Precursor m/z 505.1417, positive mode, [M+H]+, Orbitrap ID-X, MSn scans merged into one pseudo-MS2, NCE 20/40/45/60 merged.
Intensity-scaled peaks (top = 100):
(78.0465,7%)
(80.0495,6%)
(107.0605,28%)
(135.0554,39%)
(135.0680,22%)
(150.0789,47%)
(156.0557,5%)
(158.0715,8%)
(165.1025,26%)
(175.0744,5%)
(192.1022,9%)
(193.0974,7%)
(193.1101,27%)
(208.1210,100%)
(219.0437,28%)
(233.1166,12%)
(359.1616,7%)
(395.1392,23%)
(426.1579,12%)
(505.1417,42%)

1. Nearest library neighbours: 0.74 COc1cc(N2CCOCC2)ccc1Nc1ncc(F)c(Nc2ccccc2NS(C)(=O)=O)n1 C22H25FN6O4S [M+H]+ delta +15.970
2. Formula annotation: C22H25ClN6O4S
3. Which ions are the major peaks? 395.1392 C20H20ClN6O+, 359.1616 C20H19N6O+, 193.0974 C10H13N2O2+, 192.1022 C11H14NO2+, 165.1025 C9H13N2O+, 135.0554 C7H7N2O+, 107.0605 C6H7N2+, 78.0465 C6H6+
4. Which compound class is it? Oxazinanes / Morpholines
5. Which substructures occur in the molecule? methoxy, aniline nitrogen, sulfonamide, benzene ring, morpholine, pyrimidine, aryl chloride
6. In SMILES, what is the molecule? COc1cc(N2CCOCC2)ccc1Nc1ncc(Cl)c(Nc2ccccc2NS(C)(=O)=O)n1
